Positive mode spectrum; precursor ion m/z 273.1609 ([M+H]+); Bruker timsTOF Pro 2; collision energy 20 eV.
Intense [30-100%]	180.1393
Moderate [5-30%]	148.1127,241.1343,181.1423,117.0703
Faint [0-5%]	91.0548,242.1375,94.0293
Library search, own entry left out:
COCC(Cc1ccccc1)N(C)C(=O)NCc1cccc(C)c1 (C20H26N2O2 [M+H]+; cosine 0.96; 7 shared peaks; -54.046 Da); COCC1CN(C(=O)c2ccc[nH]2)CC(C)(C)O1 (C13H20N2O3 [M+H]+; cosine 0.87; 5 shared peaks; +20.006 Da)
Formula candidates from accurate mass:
C14H25O3P (-1.9 ppm), C16H20N2O2 (+4.2 ppm), C9H17FN8O (+9.9 ppm); 16 CHNOPSFCl formulas within 10 ppm
Proposed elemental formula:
C16H20N2O2
What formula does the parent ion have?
C16H21N2O2+
Which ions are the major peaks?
241.1343 C15H17N2O+; 180.1393 C11H18NO+; 148.1127 C10H14N+
Determine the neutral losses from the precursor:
CH4O (methanol) to 241.1343
What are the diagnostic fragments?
91.0548 = benzyl/tropylium
Rings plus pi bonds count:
8
Contained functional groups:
amide, methoxy, benzene ring
Proposed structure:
c1cccc(CC(COC)N(C)C(=O)c2ccc[nH]2)c1
